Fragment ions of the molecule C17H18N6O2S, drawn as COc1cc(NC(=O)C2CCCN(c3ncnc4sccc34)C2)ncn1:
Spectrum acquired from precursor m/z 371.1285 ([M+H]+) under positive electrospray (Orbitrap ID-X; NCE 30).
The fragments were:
MZ	RA	annotation
371.128	2	C17H19N6O2S+
246.069	100	C12H12N3OS+
228.059	2	C12H10N3S+
220.108	3	C11H14N3O2+
218.075	3	C11H12N3S+
153.012	4
126.066	13	C5H8N3O+
94.065	6	C6H8N+
